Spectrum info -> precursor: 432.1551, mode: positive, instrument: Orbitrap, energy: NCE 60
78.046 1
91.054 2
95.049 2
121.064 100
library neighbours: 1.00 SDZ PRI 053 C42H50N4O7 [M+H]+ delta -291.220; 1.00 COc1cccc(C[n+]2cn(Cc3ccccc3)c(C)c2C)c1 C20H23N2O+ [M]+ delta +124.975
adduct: [M+H]+
candidate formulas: C24H21N3O5 (-0.7 ppm), C16H26Cl2F3N5O (+2.7 ppm), C12H24F3N9OS2 (-4.4 ppm); 94 CHNOPSFCl formulas within 5 ppm
formula: C24H21N3O5
fragments: 121.064 C8H9O+
diagnostic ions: 121.064 = methoxybenzyl; 91.054 = benzyl/tropylium
smiles: COC(=O)c1ccc(Cn2c(=O)n(Cc3ccc(OC)cc3)c(=O)c3ncccc32)cc1
